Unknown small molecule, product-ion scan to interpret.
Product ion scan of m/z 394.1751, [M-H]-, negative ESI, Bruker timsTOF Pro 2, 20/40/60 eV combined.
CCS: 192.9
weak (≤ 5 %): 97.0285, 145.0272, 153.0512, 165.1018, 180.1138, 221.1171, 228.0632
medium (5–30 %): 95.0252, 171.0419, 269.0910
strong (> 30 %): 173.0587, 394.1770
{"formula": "C20H24F3N3O2", "smiles": "CC(Cc1nc(CC(=O)NC2CCCCC2)no1)c1cccc(C(F)(F)F)c1"}
